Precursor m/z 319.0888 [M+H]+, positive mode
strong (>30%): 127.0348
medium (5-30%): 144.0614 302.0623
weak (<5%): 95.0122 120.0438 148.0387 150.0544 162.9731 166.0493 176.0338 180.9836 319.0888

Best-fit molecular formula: C16H12F2N2O3
Peak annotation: 302.0623 C16H10F2NO3+; 144.0614 C7H8F2N+; 127.0348 C7H5F2+
What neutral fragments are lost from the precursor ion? H3N (ammonia) to 302.0623
Structure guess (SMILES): O=C(Cc1cc(-c2ccco2)on1)NCc1c(F)cccc1F
MS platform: Orbitrap ID-X
Collision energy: NCE 30
